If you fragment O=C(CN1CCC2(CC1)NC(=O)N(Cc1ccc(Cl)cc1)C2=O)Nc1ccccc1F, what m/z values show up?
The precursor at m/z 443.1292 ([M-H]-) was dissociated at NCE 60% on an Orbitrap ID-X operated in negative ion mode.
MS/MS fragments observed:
41.9980	21
81.0451	14
110.0405	100
118.0291	47
132.0446	8
159.0555	10
276.0534	18
304.0845	15
